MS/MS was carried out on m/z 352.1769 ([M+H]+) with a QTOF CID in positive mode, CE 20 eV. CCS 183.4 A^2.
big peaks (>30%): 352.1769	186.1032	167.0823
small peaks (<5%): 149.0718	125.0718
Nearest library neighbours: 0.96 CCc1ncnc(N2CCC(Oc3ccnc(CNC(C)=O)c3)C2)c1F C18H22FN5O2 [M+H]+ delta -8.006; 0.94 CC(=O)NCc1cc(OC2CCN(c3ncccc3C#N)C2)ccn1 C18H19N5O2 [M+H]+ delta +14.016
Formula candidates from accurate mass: C19H21N5O2 (+0.3 ppm), C8H24ClF2N9O2 (-3.8 ppm), C13H26ClN5O4 (+6.5 ppm); 38 CHNOPSFCl formulas within 10 ppm
What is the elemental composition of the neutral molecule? C19H21N5O2
Label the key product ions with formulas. 186.1032 C11H12N3+, 167.0823 C8H11N2O2+, 149.0718 C8H9N2O+, 125.0718 C6H9N2O+
Structure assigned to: N-[(4-{[1-(3-cyano-4-methylpyridin-2-yl)pyrrolidin-3-yl]oxy}pyridin-2-yl)methyl]acetamide
Report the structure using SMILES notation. CC(=O)NCc1cc(OC2CCN(c3nccc(C)c3C#N)C2)ccn1
